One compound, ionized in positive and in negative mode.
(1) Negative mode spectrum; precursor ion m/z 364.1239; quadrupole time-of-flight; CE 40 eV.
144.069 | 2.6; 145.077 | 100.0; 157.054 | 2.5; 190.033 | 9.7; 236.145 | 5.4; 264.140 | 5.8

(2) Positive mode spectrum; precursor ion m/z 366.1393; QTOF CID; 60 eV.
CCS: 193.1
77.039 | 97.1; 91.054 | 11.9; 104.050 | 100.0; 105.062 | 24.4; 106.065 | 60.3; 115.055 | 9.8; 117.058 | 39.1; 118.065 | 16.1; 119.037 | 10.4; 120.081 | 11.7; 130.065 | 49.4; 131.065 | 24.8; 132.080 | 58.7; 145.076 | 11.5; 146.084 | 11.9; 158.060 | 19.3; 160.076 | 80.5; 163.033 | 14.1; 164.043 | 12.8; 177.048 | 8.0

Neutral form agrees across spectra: 365.1312 from 364.1239 as [M-H]-; 365.1320 from 366.1393 as [M+H]+.
- Elemental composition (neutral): C19H19N5OS
- For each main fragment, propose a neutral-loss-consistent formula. from the [M-H]- precursor, 190.033 C10H8NOS-
- Annotated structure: C1(=O)C(Sc2nnnn2-c2cc(C)cc(C)c2)CCN1c1ccccc1
